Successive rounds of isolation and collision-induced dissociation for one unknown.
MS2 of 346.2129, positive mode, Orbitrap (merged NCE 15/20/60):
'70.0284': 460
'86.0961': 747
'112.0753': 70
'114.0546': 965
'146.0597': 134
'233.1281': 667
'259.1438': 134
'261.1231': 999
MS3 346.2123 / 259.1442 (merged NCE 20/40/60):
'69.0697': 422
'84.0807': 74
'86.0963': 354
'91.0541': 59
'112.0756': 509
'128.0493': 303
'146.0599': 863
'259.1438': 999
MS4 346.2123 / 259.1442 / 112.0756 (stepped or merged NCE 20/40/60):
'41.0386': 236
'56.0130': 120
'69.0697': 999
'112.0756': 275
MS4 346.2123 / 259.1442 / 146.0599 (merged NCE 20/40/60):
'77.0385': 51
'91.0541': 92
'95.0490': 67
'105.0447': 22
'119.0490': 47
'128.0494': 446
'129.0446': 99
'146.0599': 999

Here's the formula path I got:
C19H28N3O3+, minus C4H9NO gives C15H19N2O2+, minus C9H9NO gives C6H10NO+
C19H28N3O3+, minus C4H9NO gives C15H19N2O2+, minus C6H11NO gives C9H8NO+
{"adduct": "[M+H]+", "formula": "C19H27N3O3", "smiles": "O=C(NC(Cc1ccccc1)C(=O)N1CCCCC1)N1CCOCC1"}
